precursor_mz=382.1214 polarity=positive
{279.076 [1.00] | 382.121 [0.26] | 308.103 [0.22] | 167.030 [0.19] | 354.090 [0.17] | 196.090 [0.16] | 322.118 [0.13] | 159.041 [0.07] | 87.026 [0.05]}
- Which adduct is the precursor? [M+H]+
- Which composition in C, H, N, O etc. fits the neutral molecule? C20H19N3O3S
- Which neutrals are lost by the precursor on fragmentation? C2H4 (ethylene) to 354.090
- Annotated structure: COC(=O)c1ccc2c(=O)n(-c3ccccc3)c(N3CCSCC3)nc2c1
- Which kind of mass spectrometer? Orbitrap ID-X
- Energy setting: NCE 45
